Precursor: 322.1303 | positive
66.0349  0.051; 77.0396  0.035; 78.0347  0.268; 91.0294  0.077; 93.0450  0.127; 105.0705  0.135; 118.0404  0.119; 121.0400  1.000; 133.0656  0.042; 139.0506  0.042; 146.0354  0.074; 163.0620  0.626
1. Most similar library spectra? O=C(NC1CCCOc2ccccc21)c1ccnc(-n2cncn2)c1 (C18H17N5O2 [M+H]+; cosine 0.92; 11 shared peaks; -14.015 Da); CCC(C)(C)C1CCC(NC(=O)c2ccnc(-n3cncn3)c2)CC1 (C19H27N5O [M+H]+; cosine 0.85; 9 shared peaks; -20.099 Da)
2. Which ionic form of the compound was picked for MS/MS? [M+H]+
3. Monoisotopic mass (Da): 321.1226
4. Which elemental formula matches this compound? C17H15N5O2
5. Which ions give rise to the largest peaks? 133.0656 C9H9O+, 121.0400 C6H5N2O+, 105.0705 C8H9+, 93.0450 C5H5N2+, 91.0294 C5H3N2+, 78.0347 C5H4N+, 77.0396 C6H5+, 66.0349 C4H4N+
6. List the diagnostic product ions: 77.0396 = phenyl
7. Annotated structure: O=C(NC1CCOc2ccccc21)c1ccnc(-n2cncn2)c1
8. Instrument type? Bruker timsTOF Pro 2
9. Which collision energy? 60 eV
10. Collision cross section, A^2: 188.5
